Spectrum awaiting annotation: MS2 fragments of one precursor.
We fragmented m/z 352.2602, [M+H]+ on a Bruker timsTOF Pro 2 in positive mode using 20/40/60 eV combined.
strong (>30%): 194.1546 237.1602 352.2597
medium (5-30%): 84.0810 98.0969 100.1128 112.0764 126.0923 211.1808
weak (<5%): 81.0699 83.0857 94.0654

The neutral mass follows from [M+H]+ as 352.2602 - 1.0073 = 351.2529 Da.
Of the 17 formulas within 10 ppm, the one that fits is C19H33N3O3 (+2.1 ppm, RDBE 5).
The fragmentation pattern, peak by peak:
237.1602 C13H21N2O2+, loss of C6H13NO
211.1808 C12H23N2O+, loss of C7H11NO2
194.1546 C12H20NO+, loss of C7H14N2O2
126.0923 C7H12NO+, loss of C12H22N2O2
112.0764 C6H10NO+, loss of C13H24N2O2
100.1128 C6H14N+, loss of C13H20N2O3
84.0810 C5H10N+, loss of C14H24N2O3; tetrahydropyridinium (piperidine type)
The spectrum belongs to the C19H33N3O3 compound N1(C(=O)C2CCN(C(=O)NC3CCC(O)CC3)CC2)CCCCCC1.
